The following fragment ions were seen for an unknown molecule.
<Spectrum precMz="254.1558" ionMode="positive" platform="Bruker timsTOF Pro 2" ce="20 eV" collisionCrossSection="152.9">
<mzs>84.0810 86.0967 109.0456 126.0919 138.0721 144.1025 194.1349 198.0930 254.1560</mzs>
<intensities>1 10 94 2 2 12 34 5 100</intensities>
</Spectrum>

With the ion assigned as [M+H]+, the free molecule has mass 254.1558 - 1.0073 = 253.1485.
10 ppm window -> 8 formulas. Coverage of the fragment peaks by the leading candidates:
C11H21F2NO3 -1.7 ppm, 14%
C14H20FNO2 +2.8 ppm, 100%
C17H19NO +7.3 ppm, 11%
C7H17F2N7O +8.9 ppm, 31%
C9H23N3O3S +9.9 ppm, 37%
Annotation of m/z 109.0456 as C7H6F+ requires C14H20FNO2; C9H23N3O3S cannot supply it.
best_formula=C14H20FNO2 ppm_error=+2.8 rdbe=5
Proposed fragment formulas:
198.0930 C10H13FNO2+, loss of butene (C4H8)
194.1349 C12H17FN+, loss of acetic acid (C2H4O2)
144.1025 C7H14NO2+, loss of C7H7F
109.0456 C7H6F+, loss of C7H15NO2; fluorobenzyl
86.0967 C5H12N+, loss of C9H9FO2
Portions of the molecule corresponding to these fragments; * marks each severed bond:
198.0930 *N(CCC(=O)O)Cc1ccccc1F
194.1349 *CN(Cc1ccccc1F)CC(C)C
144.1025 *N(CCC(=O)O)CC(C)C
109.0456 *Cc1ccccc1F
Structure: CC(C)CN(CCC(=O)O)Cc1ccccc1F (C14H20FNO2).
